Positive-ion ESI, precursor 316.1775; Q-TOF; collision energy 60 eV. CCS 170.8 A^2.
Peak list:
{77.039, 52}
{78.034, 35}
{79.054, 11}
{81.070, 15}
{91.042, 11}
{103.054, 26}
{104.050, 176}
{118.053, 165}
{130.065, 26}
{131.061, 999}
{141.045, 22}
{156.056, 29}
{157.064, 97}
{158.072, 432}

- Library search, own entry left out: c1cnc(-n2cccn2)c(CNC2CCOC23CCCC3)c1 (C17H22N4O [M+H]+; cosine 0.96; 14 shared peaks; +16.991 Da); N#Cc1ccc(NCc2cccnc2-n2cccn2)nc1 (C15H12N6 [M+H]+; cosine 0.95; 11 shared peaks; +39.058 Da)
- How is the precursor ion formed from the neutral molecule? [M+H]+
- Molecular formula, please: C16H21N5O2
- Total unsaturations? 9
- SMILES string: C1CCC(CNC(=O)NCc2cccnc2-n2cccn2)CO1
